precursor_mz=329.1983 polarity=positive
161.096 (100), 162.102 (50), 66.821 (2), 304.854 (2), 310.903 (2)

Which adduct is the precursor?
[M+H]+
Determine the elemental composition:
C18H24N4O2
Product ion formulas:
161.096 C11H13O+
Groups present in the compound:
methoxy; tertiary amine; benzene ring; pyrrolidine
Give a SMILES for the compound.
COC1CC(c2ncn[nH]2)N(Cc2cccc3c2OC(C)(C)C3)C1
Which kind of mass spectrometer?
Bruker timsTOF Pro 2
Energy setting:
40 eV
